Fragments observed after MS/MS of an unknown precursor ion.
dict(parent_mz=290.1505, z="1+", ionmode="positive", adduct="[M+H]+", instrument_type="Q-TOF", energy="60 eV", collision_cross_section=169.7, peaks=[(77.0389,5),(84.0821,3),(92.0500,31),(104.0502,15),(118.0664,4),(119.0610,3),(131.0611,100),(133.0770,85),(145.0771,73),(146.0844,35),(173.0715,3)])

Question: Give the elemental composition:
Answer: C15H19N3O3
Question: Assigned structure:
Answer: Cc1nc2ccccc2n1CC(=O)NC(C(=O)O)C(C)C
